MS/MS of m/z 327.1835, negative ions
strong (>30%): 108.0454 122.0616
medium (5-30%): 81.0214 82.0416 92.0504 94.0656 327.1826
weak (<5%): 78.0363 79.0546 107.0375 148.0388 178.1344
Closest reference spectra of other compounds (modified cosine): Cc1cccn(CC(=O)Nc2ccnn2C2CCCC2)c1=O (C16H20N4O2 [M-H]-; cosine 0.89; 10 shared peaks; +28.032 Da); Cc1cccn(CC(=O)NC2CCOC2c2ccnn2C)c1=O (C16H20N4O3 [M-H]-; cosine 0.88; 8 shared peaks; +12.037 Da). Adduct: [M-H]-. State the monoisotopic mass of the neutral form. 328.1899. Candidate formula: C18H24N4O2. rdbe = 9. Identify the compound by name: N-[1-(cyclohexylmethyl)-1H-pyrazol-5-yl]-2-(3-methyl-2-oxo-1,2-dihydropyridin-1-yl)acetamide. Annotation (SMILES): Cc1cccn(CC(=O)Nc2ccnn2CC2CCCCC2)c1=O. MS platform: Bruker timsTOF Pro 2. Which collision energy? 40 eV. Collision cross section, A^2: 182.1.
